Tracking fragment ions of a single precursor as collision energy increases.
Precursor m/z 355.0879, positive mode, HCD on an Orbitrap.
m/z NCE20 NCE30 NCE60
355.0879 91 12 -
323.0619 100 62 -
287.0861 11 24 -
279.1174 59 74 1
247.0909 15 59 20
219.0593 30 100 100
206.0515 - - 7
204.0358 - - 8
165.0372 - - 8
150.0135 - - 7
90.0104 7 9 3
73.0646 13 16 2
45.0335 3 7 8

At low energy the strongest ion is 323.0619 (C15H16ClN2O2S+), but at high energy 219.0593 (C11H11N2OS+) outgrows it.
Question: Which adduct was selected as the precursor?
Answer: [M+H]+
Question: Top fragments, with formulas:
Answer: 323.0619 C15H16ClN2O2S+, 279.1174 C14H19N2O2S+, 247.0909 C13H15N2OS+, 219.0593 C11H11N2OS+, 73.0646 C4H9O+
Question: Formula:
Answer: C16H19ClN2O3S
Question: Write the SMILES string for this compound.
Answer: COCCCN(C(=O)CCl)c1nc(-c2ccc(OC)cc2)cs1
